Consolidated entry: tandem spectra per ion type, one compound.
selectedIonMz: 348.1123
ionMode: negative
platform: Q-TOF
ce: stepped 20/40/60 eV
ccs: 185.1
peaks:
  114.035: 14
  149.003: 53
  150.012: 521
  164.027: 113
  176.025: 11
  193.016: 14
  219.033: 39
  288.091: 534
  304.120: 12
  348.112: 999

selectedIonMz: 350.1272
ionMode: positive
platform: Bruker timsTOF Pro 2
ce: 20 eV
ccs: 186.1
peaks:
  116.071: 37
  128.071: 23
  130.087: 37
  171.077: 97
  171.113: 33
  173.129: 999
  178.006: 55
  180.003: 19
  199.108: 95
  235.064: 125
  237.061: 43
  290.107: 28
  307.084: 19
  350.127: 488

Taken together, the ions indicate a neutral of 349.1196 from 348.1123 as [M-H]-; 349.1199 from 350.1272 as [M+H]+.
Formula: C17H20ClN3O3
Fragments: from the [M+H]+ precursor, 235.064 C12H12ClN2O+, 199.108 C9H15N2O3+, 178.006 C9H5ClNO+, 173.129 C8H17N2O2+, 171.077 C7H11N2O3+
Smiles: COC(=O)CN1CCCN(C(=O)c2cc3ccc(Cl)cc3[nH]2)CC1
Name: methyl 2-[4-(6-chloro-1H-indole-2-carbonyl)-1,4-diazepan-1-yl]acetate
